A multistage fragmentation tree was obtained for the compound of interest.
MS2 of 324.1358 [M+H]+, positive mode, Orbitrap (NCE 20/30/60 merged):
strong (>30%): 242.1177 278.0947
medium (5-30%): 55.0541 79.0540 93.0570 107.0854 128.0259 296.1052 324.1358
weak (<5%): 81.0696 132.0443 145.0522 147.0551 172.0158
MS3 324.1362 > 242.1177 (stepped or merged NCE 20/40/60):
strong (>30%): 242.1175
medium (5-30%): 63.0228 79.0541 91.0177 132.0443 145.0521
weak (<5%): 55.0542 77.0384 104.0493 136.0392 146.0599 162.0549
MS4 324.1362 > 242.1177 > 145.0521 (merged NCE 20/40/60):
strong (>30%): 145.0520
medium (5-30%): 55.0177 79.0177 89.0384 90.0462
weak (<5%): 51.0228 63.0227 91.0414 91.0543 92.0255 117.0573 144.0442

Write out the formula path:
C17H23ClNO3+ -(C2H7ClO)-> C15H16NO2+ -(C6H9O)-> C9H7NO+
Which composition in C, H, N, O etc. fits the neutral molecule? C17H22ClNO3. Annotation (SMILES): CCOC(=O)c1ccc(Cl)c(NC(=O)CCC2CCCC2)c1.
